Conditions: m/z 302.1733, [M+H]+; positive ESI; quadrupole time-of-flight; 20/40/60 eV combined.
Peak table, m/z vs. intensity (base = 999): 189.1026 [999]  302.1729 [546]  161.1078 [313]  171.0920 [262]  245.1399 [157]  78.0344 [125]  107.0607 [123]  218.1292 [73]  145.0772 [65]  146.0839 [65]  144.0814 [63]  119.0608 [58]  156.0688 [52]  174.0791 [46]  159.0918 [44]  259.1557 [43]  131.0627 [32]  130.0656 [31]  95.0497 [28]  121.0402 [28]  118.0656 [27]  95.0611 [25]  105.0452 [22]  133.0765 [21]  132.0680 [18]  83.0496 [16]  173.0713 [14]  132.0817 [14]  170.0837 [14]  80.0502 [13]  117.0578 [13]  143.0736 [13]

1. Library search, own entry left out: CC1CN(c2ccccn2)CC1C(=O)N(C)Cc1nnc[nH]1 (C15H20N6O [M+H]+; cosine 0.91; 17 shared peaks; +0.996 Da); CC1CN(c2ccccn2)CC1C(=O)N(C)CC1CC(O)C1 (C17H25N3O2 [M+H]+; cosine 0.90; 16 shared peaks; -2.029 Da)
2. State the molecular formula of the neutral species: C14H19N7O
3. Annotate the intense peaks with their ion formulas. 189.1026 C11H13N2O+; 171.0920 C11H11N2+; 161.1078 C10H13N2+; 107.0607 C6H7N2+; 78.0344 C5H4N+
4. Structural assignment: CC1CN(c2ccccn2)CC1C(=O)NCc1nnnn1C
